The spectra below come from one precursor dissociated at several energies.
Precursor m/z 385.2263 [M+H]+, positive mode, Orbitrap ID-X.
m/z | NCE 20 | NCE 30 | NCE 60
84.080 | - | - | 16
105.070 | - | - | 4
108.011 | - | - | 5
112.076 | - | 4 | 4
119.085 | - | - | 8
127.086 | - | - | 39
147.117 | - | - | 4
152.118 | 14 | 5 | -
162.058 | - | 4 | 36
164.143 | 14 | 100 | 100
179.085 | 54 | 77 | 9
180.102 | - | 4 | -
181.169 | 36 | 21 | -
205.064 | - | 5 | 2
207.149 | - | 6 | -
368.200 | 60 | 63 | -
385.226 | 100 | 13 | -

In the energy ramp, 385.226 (C18H33N4O3S+) starts as the base peak and 164.143 (C11H18N+) ends as it.
Chemical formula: C18H32N4O3S. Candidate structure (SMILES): CS(=O)(=O)N1CCCC1CNC(=O)NCC1(N)C2CC3CC(C2)CC1C3.
